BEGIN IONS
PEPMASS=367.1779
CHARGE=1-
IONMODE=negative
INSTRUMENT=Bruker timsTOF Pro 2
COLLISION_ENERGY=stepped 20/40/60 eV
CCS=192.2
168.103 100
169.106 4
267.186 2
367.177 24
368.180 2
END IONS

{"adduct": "[M-H]-", "neutral_mass": "368.1848", "precursor_ion": "C20H23N4O3-", "fragments": "168.103 C9H14NO2-", "formula": "C20H24N4O3", "rdbe": "11", "groups": "carboxylic acid, amide, benzene ring, pyrrolidine", "smiles": "Cc1c(CC(=O)N2C(C(=O)O)CC3CCCCC32)nnn1-c1ccccc1"}
